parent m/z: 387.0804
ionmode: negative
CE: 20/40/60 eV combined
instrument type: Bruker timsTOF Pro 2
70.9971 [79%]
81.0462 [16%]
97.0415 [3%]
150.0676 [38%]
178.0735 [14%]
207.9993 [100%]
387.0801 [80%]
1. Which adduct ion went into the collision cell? [M-H]-
2. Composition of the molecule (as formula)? C17H17ClN6OS
3. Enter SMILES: Cc1nc(-c2ccc(Cl)cc2)sc1C(=O)NC(C)c1nnnn1C1CC1
